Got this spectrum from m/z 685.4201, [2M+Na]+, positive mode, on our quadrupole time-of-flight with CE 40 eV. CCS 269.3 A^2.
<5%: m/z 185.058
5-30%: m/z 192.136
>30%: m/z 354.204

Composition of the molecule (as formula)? C20H29NO3
Major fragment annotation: 354.204 C20H29NNaO3+; 192.136 C10H19NNaO+; 185.058 C10H10NaO2+
double_bond_equivalents: 7
Canonical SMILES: CC(C)c1ccc(C(=O)N2CCCC2C2CCCCC2O)c(O)c1
